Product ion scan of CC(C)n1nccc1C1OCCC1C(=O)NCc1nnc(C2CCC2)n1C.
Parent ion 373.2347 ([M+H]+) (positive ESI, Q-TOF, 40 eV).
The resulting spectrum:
high (30-100%) | 193.1092, 167.1298, 165.0752, 150.1031
mid (5-30%) | 331.1878, 147.0562, 139.0988, 138.1031, 122.0720, 121.0769, 119.0614
low (0-5%) | 110.0720, 97.0291
Collision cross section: 188.4
